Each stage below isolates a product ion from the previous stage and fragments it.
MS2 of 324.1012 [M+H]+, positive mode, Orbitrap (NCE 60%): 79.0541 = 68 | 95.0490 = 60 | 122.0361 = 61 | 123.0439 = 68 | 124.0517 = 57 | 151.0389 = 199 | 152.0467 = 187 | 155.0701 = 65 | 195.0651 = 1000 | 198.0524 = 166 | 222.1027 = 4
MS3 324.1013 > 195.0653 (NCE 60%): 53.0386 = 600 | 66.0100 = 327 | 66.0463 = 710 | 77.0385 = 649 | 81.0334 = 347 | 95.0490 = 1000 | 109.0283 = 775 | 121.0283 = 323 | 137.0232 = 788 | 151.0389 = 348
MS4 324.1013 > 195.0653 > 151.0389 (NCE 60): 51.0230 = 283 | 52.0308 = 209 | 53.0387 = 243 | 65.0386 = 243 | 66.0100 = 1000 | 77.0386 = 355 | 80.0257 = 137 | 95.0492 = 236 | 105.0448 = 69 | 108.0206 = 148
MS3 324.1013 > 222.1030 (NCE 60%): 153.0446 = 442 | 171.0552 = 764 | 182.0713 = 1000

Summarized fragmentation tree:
C14H18N3O4S+ -(C4H7N3S)-> C10H11O4+ -(C2H4O)-> C8H7O3+
FORMULA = C14H17N3O4S
SMILES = CCc1nnc(NC(=O)c2cc(OC)c(OC)cc2OC)s1
NAME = N-(5-ethyl-1,3,4-thiadiazol-2-yl)-2,4,5-trimethoxybenzamide
